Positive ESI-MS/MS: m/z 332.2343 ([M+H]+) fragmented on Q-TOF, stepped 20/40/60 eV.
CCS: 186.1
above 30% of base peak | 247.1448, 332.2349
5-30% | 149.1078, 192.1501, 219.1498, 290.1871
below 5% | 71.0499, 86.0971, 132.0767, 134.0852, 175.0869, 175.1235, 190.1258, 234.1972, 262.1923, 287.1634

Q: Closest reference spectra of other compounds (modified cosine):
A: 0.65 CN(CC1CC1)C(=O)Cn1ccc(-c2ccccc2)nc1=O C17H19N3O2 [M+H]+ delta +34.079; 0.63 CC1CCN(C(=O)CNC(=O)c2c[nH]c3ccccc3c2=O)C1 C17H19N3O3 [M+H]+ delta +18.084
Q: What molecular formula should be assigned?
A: C19H29N3O2
Q: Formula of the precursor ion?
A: C19H30N3O2+
Q: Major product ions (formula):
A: 290.1871 C16H24N3O2+, 247.1448 C14H19N2O2+, 192.1501 C11H18N3+
Q: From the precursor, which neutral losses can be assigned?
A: C3H6 (propene) to 290.1871
Q: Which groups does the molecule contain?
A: amide, tertiary amine, aniline nitrogen, benzene ring, piperazine
Q: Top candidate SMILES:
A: C1CN(C(C)C)CCN1c1cc(C)cc(NC(=O)C2CCCO2)c1
Q: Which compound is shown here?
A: N-{3-methyl-5-[4-(propan-2-yl)piperazin-1-yl]phenyl}oxolane-2-carboxamide
